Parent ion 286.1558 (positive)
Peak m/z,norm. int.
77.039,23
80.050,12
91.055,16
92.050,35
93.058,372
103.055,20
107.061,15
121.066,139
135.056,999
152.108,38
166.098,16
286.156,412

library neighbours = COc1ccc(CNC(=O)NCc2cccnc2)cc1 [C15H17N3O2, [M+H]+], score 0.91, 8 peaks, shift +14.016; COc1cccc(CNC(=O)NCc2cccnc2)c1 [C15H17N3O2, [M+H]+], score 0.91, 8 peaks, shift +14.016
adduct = [M+H]+
candidate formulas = C16H19N3O2 (+2.8 ppm), C11H25FNO4P (-7.0 ppm), C11H17F2N7 (-9.9 ppm); 21 CHNOPSFCl formulas within 10 ppm
formula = C16H19N3O2
precursor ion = C16H20N3O2+
fragments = 152.108 C9H14NO+, 135.056 C7H7N2O+, 121.066 C8H9O+, 93.058 C6H7N+, 92.050 C6H6N+
smiles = C(=O)(NCc1cccnc1)N(C)C(C)c1cccc(O)c1
instrument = Bruker timsTOF Pro 2
collision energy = 20/40/60 eV combined
ccs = 162.8
